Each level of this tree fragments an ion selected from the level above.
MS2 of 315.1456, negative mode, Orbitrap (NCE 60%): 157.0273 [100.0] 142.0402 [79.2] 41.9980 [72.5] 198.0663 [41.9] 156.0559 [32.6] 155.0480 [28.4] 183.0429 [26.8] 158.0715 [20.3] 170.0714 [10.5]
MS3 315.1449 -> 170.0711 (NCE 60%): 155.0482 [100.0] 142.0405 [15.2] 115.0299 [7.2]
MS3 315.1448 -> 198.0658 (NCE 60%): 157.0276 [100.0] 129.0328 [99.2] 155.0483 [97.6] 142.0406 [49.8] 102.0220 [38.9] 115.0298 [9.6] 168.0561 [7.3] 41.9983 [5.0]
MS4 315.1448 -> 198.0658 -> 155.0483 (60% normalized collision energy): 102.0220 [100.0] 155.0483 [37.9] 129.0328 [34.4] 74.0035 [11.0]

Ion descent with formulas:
C16H19N4O3- -(C6H11NO3)-> C10H8N3-
C16H19N4O3- -(C5H11NO2)-> C11H8N3O- -(C2H3O)-> C9H5N3-
Q: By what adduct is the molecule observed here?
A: [M-H]-
Q: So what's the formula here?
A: C16H20N4O3
Q: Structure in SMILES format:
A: CC1Nc2cc(C#N)ccc2NC(=O)C1NC(=O)OC(C)(C)C
